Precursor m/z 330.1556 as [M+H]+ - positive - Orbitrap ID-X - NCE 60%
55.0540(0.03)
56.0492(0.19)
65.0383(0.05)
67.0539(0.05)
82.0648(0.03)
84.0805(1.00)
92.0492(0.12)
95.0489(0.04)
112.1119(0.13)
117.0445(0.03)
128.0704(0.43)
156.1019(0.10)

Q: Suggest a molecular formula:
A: C16H19N5O3
Q: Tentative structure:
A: CCOC(=O)C1CCCN(C(=O)c2nnn(-c3ccccc3)n2)C1
